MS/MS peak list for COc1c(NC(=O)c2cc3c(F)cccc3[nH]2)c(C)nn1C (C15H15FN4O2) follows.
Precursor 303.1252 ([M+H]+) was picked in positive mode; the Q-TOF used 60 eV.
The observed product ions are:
high (over 30%): 107.029	134.041
mid (5 to 30%): 69.045	97.064	109.043	127.074	153.054	162.036
low (up to 5%): 70.053	72.044	82.029	136.054
Collision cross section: 175.0
